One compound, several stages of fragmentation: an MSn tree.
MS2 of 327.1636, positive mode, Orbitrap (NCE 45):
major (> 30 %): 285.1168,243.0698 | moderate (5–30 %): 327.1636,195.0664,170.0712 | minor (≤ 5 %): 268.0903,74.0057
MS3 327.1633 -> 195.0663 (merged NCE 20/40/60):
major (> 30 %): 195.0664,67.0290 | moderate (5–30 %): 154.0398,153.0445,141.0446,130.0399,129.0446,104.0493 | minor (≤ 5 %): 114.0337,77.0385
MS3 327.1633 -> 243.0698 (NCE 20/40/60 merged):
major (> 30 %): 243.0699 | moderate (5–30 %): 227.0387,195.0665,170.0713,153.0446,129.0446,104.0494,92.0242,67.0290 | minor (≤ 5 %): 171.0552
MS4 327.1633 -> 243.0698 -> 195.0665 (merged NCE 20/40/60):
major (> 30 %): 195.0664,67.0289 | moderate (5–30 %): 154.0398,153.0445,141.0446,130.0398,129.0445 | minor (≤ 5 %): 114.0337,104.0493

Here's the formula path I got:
C18H23N4S+ -(C6H12)-> C12H11N4S+ -(CH4S)-> C11H7N4+
adduct	[M+H]+
formula	C18H22N4S
smiles	C(C)CN(CCC)c1nc(SC)nc(-c2ccccc2)c1C#N
